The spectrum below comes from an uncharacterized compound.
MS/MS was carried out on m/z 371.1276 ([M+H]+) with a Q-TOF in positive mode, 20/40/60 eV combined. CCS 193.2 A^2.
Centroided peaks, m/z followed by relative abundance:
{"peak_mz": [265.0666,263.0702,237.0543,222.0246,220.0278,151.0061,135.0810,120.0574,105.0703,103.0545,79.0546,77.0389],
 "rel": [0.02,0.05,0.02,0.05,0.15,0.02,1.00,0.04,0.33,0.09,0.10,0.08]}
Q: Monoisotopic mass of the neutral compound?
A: 370.1197
Q: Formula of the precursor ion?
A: C19H20ClN4O2+
Q: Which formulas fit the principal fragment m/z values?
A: 220.0278 C10H7ClN3O+; 135.0810 C9H11O+; 105.0703 C8H9+
Q: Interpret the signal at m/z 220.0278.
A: C10H7ClN3O+
Q: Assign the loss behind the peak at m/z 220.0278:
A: C9H13NO
Q: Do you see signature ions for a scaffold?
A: 77.0389 = phenyl
Q: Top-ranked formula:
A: C19H19ClN4O2
Q: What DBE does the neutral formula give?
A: 12
Q: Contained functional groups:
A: amide, methoxy, benzene ring, aryl chloride
Q: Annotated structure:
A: COc1ccccc1C(C)NC(=O)c1nn(-c2cccc(Cl)c2)nc1C
